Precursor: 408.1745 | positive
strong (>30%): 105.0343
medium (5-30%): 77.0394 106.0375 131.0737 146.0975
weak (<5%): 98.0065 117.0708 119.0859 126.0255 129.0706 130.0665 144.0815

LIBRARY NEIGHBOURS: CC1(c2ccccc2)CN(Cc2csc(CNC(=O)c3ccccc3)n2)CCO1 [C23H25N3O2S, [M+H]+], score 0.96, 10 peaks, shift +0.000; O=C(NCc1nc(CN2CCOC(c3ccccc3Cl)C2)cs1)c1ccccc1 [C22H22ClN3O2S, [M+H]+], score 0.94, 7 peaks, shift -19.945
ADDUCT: [M+H]+
FORMULA: C23H25N3O2S
PRECURSOR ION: C23H26N3O2S+
FRAGMENTS: 146.0975 C10H12N+, 144.0815 C10H10N+, 131.0737 C9H9N+, 105.0343 C7H5O+, 77.0394 C6H5+
DIAGNOSTIC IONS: 105.0343 = benzoyl; 77.0394 = phenyl
RDBE: 13
SMILES: O1CCN(Cc2csc(CNC(=O)c3ccccc3)n2)CC1c1ccccc1C
NAME: N-[(4-{[2-(2-methylphenyl)morpholin-4-yl]methyl}-1,3-thiazol-2-yl)methyl]benzamide
INSTRUMENT: Bruker timsTOF Pro 2
COLLISION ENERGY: 60 eV
CCS: 195.3
